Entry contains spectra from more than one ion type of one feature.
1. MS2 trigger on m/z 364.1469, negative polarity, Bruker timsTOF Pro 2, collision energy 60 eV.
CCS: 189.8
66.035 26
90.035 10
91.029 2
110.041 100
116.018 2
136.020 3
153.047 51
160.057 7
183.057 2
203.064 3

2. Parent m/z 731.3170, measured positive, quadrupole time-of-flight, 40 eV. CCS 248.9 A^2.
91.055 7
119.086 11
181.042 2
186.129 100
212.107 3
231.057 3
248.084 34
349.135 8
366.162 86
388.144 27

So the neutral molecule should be 365.1542 from 364.1469 as [M-H]-, 365.1549 from 731.3170 as [2M+H]+.
1. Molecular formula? C21H20FN3O2
2. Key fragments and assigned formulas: from the [M-H]- precursor, 203.064 C11H8FN2O-; 153.047 C7H6FN2O-; 110.041 C6H5FN-; 90.035 C6H4N-; 66.035 C4H4N-
3. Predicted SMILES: CC(Cc1ccccc1)n1cccc1C(=O)Nc1ccc(F)c(C(N)=O)c1
